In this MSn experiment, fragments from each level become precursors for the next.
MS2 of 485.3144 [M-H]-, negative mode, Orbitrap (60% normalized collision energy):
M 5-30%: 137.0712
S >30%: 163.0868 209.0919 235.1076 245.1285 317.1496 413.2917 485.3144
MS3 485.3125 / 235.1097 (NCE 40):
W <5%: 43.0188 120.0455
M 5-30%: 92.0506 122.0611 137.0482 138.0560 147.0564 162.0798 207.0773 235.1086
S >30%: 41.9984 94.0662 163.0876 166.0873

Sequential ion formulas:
C27H41N4O4-, minus C15H26N2O gives C12H15N2O3-
Q: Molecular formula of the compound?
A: C27H42N4O4
Q: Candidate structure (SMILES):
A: c1(C(=O)N2CCC(CC(=O)N3CCN(C4CCCCC4)CC3)CC2)[nH]c(C)c(C(=O)OCC)c1C
